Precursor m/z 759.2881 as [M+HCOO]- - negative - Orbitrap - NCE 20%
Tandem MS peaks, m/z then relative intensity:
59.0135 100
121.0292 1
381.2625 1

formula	C37H46O14
smiles	CC(=O)OCC(=O)OC1C2C(OC(=O)c3ccccc3)C(C)CC2(O)C(OC(C)=O)C2(C)C3CC(C)(C)C(=O)C3CC1(OC(C)=O)C2OC(C)=O
